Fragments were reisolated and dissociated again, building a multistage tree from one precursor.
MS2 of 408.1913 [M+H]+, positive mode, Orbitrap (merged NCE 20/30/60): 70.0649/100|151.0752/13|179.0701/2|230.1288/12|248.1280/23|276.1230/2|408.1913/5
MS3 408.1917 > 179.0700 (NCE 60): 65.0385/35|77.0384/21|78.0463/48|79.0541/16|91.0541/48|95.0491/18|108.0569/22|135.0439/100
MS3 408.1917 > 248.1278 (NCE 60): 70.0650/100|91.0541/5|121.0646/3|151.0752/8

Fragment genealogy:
C23H26N3O4+ -(C13H15N3O)-> C10H11O3+
C23H26N3O4+ -(C9H8N2O)-> C14H18NO3+
Formula	C23H25N3O4
Smiles	COc1cc(CC(=O)N2CCCC2c2nc(-c3ccc(C)cc3)no2)cc(OC)c1
Name	2-(3,5-DIMETHOXYPHENYL)-1-{2-[3-(4-METHYLPHENYL)-1,2,4-OXADIAZOL-5-YL]PYRROLIDIN-1-YL}ETHAN-1-ONE
